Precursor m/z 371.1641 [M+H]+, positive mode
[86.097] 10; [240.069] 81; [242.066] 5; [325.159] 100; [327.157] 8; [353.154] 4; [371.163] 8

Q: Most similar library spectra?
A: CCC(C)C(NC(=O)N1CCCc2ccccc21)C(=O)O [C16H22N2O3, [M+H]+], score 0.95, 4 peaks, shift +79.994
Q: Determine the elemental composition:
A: C17H26N2O5S
Q: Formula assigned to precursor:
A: C17H27N2O5S+
Q: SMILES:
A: CCN(CC)S(=O)(=O)c1ccc(C(=O)NC(C(=O)O)C(C)(C)C)cc1
Q: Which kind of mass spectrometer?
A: Bruker timsTOF Pro 2
Q: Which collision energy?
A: 20 eV
Q: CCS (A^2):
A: 194.4
